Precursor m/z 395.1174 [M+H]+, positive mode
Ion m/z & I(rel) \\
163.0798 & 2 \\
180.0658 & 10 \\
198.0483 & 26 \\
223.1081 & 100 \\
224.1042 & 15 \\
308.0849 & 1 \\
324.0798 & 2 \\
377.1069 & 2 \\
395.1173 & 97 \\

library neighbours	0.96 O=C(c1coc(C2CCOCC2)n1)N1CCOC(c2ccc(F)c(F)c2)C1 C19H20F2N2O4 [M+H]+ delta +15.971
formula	C19H20ClFN2O4
groups	amide; benzene ring; morpholine; aryl fluoride; aryl chloride
smiles	O=C(c1coc(C2CCOCC2)n1)N1CCOC(c2ccc(F)c(Cl)c2)C1
instrument	Bruker timsTOF Pro 2
collision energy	20 eV
ccs	198.0
